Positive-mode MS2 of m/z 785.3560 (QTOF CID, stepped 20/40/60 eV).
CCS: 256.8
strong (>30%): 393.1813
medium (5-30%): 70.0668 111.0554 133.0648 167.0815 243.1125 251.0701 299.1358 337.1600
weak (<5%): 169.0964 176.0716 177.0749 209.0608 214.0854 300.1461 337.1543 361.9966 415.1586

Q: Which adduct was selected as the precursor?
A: [2M+H]+
Q: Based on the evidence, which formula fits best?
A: C23H24N2O4
Q: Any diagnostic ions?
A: 70.0668 = pyrrolinium (proline/pyrrolidine immonium)
Q: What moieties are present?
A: amide; benzene ring; pyrrolidine; furan
Q: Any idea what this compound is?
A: 3-(phenoxymethyl)-N-(1-propanoylpyrrolidin-3-yl)-1-benzofuran-2-carboxamide
Q: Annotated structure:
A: CCC(=O)N1CCC(NC(=O)c2oc3ccccc3c2COc2ccccc2)C1
